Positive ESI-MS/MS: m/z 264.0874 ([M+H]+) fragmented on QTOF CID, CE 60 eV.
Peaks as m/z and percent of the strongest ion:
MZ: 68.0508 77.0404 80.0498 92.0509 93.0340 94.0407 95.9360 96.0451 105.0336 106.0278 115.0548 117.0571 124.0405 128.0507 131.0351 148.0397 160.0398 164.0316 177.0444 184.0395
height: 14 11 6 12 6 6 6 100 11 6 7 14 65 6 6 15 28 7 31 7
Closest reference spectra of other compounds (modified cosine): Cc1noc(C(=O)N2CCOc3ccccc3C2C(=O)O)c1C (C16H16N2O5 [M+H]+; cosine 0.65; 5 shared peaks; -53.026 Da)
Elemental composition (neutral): C13H13NO5
Assign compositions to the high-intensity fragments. 177.0444 C9H7NO3+; 124.0405 C6H6NO2+; 96.0451 C5H6NO+
Structure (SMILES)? CC1(C)CC(=O)N(c2ccc(C(=O)O)c(O)c2)C1=O
